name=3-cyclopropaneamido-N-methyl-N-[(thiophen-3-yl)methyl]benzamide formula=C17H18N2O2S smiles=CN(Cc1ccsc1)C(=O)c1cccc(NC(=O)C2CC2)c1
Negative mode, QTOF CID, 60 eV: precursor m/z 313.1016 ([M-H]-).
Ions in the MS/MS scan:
dominant [30-100%]:
90.0353 [C6H4N-] 92.0513 [C6H6N-] 149.0722 [C8H9N2O-] 159.0691 [C10H9NO-]
intermediate [5-30%]:
82.9963 [C4H3S-] 84.0461 [C4H6NO-] 91.0435 [C6H5N-] 118.0299 [C7H4NO-] 158.0621 [C10H8NO-] 160.0769 [C10H10NO-] 168.0438 [C11H6NO-]
minor [0-5%]:
116.0504 [C8H6N-] 117.0467 [C7H5N2-] 144.0462 [C9H6NO-] 176.0178 200.0171
CCS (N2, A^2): 177.5
